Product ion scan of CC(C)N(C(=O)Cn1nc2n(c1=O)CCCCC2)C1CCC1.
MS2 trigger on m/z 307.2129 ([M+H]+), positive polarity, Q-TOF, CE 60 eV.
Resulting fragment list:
> mz[96.0813]=100
> mz[166.0981]=79
> mz[69.0701]=12
> mz[79.0544]=8
> mz[154.0980]=5
> mz[77.0388]=4
> mz[94.0653]=4
> mz[81.0576]=3
